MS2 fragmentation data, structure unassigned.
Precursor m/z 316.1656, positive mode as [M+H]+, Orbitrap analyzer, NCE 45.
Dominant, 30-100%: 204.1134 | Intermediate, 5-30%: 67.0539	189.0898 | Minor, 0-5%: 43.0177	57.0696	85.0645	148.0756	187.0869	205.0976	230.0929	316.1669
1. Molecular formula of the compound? C17H21N3O3
2. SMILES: COc1cccc(-c2cc(NC(=O)C3CCOCC3)n(C)n2)c1
